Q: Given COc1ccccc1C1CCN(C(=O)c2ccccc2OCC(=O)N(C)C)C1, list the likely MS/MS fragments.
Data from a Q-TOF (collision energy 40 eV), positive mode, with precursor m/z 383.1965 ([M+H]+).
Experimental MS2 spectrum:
# tall
86.0602,135.0446,178.0868,190.1234,206.0817
# medium
72.0444,121.0653,161.0970,162.0552,310.1437
# short
91.0543,107.0492,150.0910,163.0394
Ion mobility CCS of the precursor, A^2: 196.1
